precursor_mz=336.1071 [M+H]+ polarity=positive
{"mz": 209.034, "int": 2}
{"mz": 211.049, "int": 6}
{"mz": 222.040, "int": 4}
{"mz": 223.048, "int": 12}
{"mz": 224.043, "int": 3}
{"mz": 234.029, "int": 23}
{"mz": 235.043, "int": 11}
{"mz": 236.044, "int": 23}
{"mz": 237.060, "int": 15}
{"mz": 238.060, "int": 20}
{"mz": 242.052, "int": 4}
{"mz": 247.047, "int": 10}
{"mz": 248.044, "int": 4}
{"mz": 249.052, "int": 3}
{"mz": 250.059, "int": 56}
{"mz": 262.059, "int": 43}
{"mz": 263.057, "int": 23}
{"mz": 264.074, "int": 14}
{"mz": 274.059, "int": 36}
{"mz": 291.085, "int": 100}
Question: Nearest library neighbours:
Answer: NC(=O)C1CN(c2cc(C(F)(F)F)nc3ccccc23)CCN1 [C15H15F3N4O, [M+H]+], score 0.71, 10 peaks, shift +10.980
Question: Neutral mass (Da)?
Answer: 335.0994
Question: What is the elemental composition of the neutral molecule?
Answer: C15H12F3N5O
Question: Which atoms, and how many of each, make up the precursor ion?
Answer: C15H13F3N5O+
Question: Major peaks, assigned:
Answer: 291.085 C14H10F3N4+, 262.059 C13H7F3N3+, 250.059 C12H7F3N3+
Question: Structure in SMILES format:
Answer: N#Cc1cnc2c(F)c(F)c(F)cc2c1N1CCNC(C(N)=O)C1
Question: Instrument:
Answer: Bruker timsTOF Pro 2
Question: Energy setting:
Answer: 40 eV
Question: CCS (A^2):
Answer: 174.9
